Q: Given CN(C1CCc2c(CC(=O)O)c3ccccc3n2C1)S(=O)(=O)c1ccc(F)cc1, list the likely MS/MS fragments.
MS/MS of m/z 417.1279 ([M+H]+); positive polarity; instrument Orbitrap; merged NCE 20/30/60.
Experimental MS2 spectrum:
minor [≤ 5 %] at m/z 57.057 [C3H7N+], 100.112, 119.086, 144.081 [C10H10N+], 170.097 [C12H12N+], 174.092 [C11H12NO+].
moderate [5–30 %] at m/z 167.073, 168.081 [C12H10N+], 169.089, 180.081 [C13H10N+], 183.105, 200.107 [C13H14NO+], 202.087 [C12H12NO2+], 214.147 [C14H18N2+], 371.123 [C20H20FN2O2S+], 417.128 [C21H22FN2O4S+].
major [> 30 %] at m/z 156.081 [C11H10N+], 157.089 [C11H11N+], 182.097 [C13H12N+], 228.102 [C14H14NO2+].
